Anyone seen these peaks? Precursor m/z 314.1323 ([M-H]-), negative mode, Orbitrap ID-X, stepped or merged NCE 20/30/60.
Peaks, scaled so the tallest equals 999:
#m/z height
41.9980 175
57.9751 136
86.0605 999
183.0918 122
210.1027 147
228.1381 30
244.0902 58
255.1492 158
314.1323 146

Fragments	244.0902 C13H14N3S-; 183.0918 C12H11N2-; 86.0605 C4H8NO-; 57.9751 CNS-; 41.9980 CNO-
Diagnostic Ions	41.9980 = cyanate
Formula	C17H21N3OS
Rdbe	9
Groups	amide, aniline nitrogen, nitrile, benzene ring
Smiles	CCCC(=O)NC(=S)Nc1ccc(C2(C#N)CCCC2)cc1
